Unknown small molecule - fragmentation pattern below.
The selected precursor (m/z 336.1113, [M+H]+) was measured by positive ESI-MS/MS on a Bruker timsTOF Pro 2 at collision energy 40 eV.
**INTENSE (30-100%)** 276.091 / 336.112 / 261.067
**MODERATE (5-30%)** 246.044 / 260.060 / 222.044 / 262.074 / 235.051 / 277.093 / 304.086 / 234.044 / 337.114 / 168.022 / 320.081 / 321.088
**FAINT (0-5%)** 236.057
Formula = C16H18ClN3O3
Smiles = COC(=O)C1CCc2nnc(-c3ccc(Cl)cc3OC)n2CC1
